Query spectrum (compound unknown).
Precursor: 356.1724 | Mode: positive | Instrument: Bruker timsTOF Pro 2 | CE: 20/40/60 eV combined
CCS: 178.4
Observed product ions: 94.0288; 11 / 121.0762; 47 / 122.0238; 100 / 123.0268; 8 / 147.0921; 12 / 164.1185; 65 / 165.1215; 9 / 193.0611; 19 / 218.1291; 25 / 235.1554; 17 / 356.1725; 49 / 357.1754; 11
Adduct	[M+H]+
Formula	C18H21N5O3
Smiles	O=C(NCCC(=O)N1CCN(c2ccccn2)CC1)c1ccc(O)nc1
